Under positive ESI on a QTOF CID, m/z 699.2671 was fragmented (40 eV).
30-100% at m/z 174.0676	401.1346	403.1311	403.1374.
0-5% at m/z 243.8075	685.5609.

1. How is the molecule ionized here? [2M+Na]+
2. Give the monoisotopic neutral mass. 338.1379
3. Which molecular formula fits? C18H18N4O3
4. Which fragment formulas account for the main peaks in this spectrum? 174.0676 C9H8N3O+
5. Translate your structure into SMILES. Cc1cc(C)n2ncc(C(=O)NCC(C(=O)O)c3ccccc3)c2n1
